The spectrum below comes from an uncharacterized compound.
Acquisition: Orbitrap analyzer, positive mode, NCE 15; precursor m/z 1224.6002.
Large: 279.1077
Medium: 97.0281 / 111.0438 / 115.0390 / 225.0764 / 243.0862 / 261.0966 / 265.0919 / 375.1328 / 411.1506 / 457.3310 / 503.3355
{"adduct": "[M+NH4]+", "neutral_mass": "1206.5669", "precursor_ion": "C57H94NO27+", "fragments": "411.1506 C16H27O12+; 279.1077 C11H19O8+; 265.0919 C10H17O8+; 243.0862 C11H15O6+; 97.0281 C5H5O2+", "formula": "C57H90O27", "rdbe": "13", "class": "Lipids and lipid-like molecules > Prenol lipids > Terpene glycosides", "groups": "carboxylic acid; ester; alcohol; glycoside", "smiles": "C1CC2(C)C(=CCC3C4(C)CC(O)C(OC5OC(CO)C(O)C(O)C5OC5OCC(O)C(O)C5O)C(C)(C(=O)O)C4CCC32C)C2CC(C)(C)CCC12C(=O)OC1OCC(O)C(O)C1OC1OC(C)C(OC2OCC(O)C(O)C2O)C(O)C1O"}
